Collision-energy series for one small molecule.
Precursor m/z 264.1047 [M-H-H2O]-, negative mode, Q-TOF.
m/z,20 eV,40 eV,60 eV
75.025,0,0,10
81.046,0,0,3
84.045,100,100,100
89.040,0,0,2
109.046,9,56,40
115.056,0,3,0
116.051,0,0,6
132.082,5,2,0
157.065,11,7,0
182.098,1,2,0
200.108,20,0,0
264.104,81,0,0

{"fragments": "84.045 C4H6NO-, 75.025 C6H3-", "formula": "C14H21NO3S", "smiles": "CN(CC1(O)CCCC1)S(=O)(=O)Cc1ccccc1"}
